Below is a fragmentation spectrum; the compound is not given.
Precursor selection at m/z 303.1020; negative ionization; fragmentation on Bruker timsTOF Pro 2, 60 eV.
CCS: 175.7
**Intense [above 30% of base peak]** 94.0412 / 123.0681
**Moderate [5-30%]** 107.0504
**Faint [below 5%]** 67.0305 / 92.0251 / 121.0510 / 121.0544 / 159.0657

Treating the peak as [M-H]- leaves a neutral of 303.1020 + 1.0073 = 304.1093 Da.
Even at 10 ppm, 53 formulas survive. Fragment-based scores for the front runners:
C12H20N2O5S -0.1 ppm, 100%
C15H17ClN4O +0.6 ppm, 100%
C10H14F2N6O3 -0.9 ppm, 100%
C16H12N6O +6.6 ppm, 100%
Fragments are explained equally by C15H17ClN4O and C16H12N6O; identified formula C15H17ClN4O (+0.6 ppm, RDBE 9).
Formulas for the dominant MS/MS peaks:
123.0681 C5H7N4-, loss of C10H9ClO
94.0412 C4H4N3-, loss of C11H12ClNO
Pretty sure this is N-[(4-aminopyrimidin-2-yl)methyl]-3-(4-chlorophenyl)-2-methylpropanamide, C15H17ClN4O, SMILES CC(Cc1ccc(Cl)cc1)C(=O)NCc1nccc(N)n1.
